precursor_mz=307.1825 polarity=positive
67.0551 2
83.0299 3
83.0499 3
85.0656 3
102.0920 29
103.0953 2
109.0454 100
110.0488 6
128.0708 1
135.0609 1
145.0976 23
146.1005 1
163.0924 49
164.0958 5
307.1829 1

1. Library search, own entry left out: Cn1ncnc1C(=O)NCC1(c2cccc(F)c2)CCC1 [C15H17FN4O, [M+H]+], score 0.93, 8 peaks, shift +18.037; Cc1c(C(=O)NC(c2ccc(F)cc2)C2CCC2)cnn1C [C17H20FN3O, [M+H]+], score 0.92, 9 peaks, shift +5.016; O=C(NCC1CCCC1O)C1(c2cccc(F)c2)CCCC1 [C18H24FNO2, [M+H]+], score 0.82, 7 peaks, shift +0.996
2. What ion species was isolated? [M+H]+
3. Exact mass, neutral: 306.1744
4. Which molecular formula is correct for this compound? C17H23FN2O2
5. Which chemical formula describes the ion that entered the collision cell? C17H24FN2O2+
6. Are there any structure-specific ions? 109.0454 = fluorobenzyl
7. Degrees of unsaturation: 7
8. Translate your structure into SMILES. O=C(NCC1CCOC1)NC1(c2ccc(F)cc2)CCCC1
9. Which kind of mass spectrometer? Bruker timsTOF Pro 2
10. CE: stepped 20/40/60 eV
11. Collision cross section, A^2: 169.8
